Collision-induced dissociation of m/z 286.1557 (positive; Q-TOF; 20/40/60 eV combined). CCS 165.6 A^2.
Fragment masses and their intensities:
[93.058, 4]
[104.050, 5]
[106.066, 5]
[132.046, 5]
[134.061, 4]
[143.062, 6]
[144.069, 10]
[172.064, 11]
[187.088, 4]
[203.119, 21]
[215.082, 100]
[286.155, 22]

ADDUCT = [M+H]+
FORMULA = C16H19N3O2
SMILES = Cc1cc(CNc2cccc(C(=O)N3CCCC3)c2)no1
NAME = N-[(5-methyl-1,2-oxazol-3-yl)methyl]-3-(pyrrolidine-1-carbonyl)aniline
